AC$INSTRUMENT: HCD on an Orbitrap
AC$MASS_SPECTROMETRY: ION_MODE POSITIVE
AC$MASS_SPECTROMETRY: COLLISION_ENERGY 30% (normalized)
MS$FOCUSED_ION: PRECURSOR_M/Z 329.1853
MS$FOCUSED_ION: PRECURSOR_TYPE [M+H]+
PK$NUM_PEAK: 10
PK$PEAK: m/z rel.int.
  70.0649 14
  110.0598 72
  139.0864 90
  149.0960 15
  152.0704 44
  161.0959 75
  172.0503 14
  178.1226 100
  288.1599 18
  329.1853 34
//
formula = C19H24N2O3
smiles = COc1ccc(C2CCN(C(=O)CCc3c(C)noc3C)C2)cc1
name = 3-(3,5-dimethyl-1,2-oxazol-4-yl)-1-[3-(4-methoxyphenyl)pyrrolidin-1-yl]propan-1-one
